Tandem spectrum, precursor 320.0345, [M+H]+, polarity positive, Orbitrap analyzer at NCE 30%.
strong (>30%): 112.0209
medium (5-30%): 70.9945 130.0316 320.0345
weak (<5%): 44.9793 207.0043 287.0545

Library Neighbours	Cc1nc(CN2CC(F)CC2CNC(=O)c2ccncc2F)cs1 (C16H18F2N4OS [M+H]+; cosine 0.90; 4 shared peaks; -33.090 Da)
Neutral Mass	319.0272
Formula	C14H13N3S3
Fragments	207.0043 C9H7N2S2+; 112.0209 C5H6NS+
Rdbe	10
Smiles	c1nc(SCc2csc(C)n2)c2c3c(sc2n1)CCC3
